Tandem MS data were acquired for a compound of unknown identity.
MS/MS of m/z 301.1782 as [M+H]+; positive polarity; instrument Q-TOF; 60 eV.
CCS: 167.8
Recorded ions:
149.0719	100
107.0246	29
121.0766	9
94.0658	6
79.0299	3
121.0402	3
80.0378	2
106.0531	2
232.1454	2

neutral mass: 300.1699
precursor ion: C15H21N6O+
fragments: 149.0719 C8H9N2O+; 121.0766 C7H9N2+; 107.0246 C5H3N2O+; 94.0658 C6H8N+; 79.0299 C4H3N2+
formula: C15H20N6O
rdbe: 9
groups: amide; pyrrolidine; imidazole
smiles: O=C(c1cn2c(n1)CCCC2)N1CCCC1Cn1ccnn1
